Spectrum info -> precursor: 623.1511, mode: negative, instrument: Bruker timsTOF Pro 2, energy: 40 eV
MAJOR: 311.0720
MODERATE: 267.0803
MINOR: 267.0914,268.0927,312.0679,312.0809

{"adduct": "[2M-H]-", "formula": "C13H16N2O5S", "smiles": "N(C)S(=O)(=O)c1cccc(C(=O)N2CCC(C(=O)O)C2)c1"}
